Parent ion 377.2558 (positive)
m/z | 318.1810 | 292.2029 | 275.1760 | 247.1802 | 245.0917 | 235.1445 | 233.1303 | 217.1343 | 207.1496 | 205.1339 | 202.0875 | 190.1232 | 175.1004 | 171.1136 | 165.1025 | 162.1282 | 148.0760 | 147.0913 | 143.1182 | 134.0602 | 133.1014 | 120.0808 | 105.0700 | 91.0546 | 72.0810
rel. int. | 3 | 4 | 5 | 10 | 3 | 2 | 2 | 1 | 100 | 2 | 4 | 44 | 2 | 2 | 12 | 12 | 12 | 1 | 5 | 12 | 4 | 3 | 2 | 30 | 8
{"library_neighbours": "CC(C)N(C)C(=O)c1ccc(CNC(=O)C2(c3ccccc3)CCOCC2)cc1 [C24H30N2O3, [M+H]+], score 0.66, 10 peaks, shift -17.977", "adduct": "[M+H]+", "candidate_formulas": "C20H32N4O3 (+2.9 ppm), C15H33ClN8O (+5.2 ppm), C17H33F5N2O (-7.4 ppm), C17H34ClFN6 (-8.6 ppm); 23 CHNOPSFCl formulas within 10 ppm", "formula": "C20H32N4O3", "fragments": "207.1496 C12H19N2O+; 190.1232 C12H16NO+; 91.0546 C7H7+", "smiles": "CCCNC(=O)NC(C)(C)C(=O)NCc1ccc(C(=O)N(C)C(C)C)cc1", "instrument": "Bruker timsTOF Pro 2", "collision_energy": "40 eV", "ccs": "188.6"}
